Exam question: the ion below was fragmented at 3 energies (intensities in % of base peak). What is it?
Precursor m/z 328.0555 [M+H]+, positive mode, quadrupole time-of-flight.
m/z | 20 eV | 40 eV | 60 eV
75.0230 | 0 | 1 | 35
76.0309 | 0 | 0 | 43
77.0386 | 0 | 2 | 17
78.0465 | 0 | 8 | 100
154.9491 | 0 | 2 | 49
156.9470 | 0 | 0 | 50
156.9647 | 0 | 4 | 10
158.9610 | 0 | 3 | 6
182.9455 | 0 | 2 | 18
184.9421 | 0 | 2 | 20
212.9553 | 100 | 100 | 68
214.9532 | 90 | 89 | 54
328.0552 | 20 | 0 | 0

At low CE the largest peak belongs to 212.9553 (C8H6BrO2+); by high CE, 78.0465 (C6H6+) is largest.
Q: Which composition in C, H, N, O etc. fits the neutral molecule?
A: C14H18BrNO3
Q: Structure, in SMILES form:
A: CC1CN(Cc2cc3c(cc2Br)OCO3)CC(C)O1
